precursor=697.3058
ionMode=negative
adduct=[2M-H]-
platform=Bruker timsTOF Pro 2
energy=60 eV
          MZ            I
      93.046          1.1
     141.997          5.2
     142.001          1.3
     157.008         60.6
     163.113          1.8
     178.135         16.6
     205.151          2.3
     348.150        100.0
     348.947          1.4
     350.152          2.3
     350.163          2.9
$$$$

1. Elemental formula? C16H23N5O2S
2. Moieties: sulfonamide, pyridine, piperidine
3. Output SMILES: CC(C)c1nc(CC2CCN(S(=O)(=O)c3cccnc3)CC2)n[nH]1
